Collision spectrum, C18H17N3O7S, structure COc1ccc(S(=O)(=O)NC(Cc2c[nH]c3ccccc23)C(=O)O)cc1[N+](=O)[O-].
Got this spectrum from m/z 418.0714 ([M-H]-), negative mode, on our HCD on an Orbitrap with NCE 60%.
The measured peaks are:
> 30 % | 45.9929 [NO2-] 121.0288 [C7H5O2-] 122.0241 [C6H4NO2-] 152.0220
5–30 % | 93.0339 142.0655 152.0350 [C7H6NO3-] 231.0074 [C7H7N2O5S-]
≤ 5 % | 72.0085 [C2H2NO2-] 92.0262 138.0190 [C6H4NO3-] 215.9975
